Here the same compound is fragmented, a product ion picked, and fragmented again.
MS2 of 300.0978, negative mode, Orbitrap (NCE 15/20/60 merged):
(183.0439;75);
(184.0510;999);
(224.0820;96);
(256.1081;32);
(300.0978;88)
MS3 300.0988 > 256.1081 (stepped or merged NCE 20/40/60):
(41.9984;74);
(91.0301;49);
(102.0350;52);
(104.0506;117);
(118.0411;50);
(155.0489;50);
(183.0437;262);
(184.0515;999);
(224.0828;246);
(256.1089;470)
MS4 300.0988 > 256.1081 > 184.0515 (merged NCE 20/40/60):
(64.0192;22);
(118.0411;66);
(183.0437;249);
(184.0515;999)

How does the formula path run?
C15H14N3O4- -(CO2)-> C14H14N3O2- -(C4H8O)-> C10H6N3O-
Question: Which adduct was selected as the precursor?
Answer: [M-H]-
Question: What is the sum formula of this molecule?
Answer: C15H15N3O4
Question: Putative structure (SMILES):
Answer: n1(CCCOC)c(C(=O)O)cc2c(=O)n3ccccc3nc21
